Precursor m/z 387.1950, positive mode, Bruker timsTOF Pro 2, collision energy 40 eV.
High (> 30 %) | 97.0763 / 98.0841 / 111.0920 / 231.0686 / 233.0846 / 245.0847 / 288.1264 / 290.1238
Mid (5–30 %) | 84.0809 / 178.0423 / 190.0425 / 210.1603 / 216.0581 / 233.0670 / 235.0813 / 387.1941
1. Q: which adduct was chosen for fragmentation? [M+H]+
2. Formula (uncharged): C21H27ClN4O
3. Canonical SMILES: Cc1c(Cl)c(CN2CCN(CC(=O)N3CCCC3)CC2)nc2ccccc12
